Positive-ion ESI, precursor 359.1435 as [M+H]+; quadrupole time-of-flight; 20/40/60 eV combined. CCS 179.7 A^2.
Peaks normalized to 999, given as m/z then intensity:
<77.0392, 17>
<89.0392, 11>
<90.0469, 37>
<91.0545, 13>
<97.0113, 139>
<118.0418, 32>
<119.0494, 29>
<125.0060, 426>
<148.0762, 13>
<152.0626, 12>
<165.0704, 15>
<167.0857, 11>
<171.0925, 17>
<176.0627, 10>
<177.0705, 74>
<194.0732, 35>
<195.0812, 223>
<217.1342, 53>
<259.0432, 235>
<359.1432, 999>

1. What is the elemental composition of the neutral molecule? C19H22N2O3S
2. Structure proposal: CN(C(=O)c1ccccc1CS(=O)(=O)c1ccccc1)C1CCNC1
